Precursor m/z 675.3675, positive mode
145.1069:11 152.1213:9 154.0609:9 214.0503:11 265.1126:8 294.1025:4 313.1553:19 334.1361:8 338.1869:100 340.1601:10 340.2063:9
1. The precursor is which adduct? [2M+H]+
2. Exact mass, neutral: 337.1790
3. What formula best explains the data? C20H23N3O2
4. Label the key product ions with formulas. 338.1869 C20H24N3O2+, 154.0609 C6H8N3O2+
5. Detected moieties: amide, methoxy, benzene ring, piperidine, pyrimidine
6. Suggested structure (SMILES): COc1cc(C(=O)N2CCCC3(CCCc4ccccc43)C2)ncn1
7. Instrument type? Bruker timsTOF Pro 2
8. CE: stepped 20/40/60 eV
9. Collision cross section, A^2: 252.6
